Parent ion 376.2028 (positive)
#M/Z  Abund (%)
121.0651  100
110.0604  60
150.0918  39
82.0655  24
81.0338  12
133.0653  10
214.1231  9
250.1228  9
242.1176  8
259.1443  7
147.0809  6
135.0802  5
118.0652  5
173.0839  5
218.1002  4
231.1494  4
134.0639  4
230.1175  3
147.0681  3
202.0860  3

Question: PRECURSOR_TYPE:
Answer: [M+H]+
Question: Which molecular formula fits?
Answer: C23H25N3O2
Question: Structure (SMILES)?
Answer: COc1ccc(C(CNC(=O)C23CC(CN2)C3)c2c[nH]c3ccccc23)cc1
Question: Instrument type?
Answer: Bruker timsTOF Pro 2
Question: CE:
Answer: 40 eV
Question: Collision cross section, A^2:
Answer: 190.3
